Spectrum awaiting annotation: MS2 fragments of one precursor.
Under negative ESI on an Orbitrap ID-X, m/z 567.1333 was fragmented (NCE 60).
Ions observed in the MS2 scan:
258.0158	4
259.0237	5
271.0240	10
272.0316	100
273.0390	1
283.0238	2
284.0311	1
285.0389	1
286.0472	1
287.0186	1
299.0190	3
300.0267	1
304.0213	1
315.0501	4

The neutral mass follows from [M-H]- as 567.1333 + 1.0073 = 568.1406 Da.
Filtering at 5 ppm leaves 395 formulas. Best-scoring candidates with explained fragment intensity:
C27H22F2N4O8 0.0 ppm, 100%
C23H18F6N8O3 -0.1 ppm, 100%
C24H25N8O5PS -0.1 ppm, 100%
C25H39Cl2O4PS2 +0.2 ppm, 100%
C25H28O15 -3.9 ppm, 100%
Tied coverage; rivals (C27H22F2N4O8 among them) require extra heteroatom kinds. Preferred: C25H28O15, -3.9 ppm, RDBE 12.
Breaking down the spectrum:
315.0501 C16H11O7-, loss of C9H16O8
299.0190 C15H7O7-, loss of C10H20O8
272.0316 C14H8O6-, loss of C11H19O9
271.0240 C14H7O6-, loss of C11H20O9
259.0237 C13H7O6-, loss of C12H20O9
258.0158 C13H6O6-, loss of C12H21O9
Substructure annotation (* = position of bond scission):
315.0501 *C(O)C(*)c1c(O)cc2oc3cc(O)c(OC)cc3c(=O)c2c1O
299.0190 *OC(*)c1c(O)cc2oc3cc(O)c(OC)cc3c(=O)c2c1O
272.0316 *c1c(O)cc2oc3cc(O)c(OC)cc3c(=O)c2c1O
271.0240 *c1c(O)cc2oc3cc(O)c(OC)cc3c(=O)c2c1O
Answer: Polygalaxanthone III; C25H28O15; COc1cc2c(=O)c3c(O)c(C4OC(COC5OCC(O)(CO)C5O)C(O)C(O)C4O)c(O)cc3oc2cc1O
Which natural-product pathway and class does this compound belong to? Shikimates and Phenylpropanoids / Xanthones / Plant xanthones
Which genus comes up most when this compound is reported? Polygala
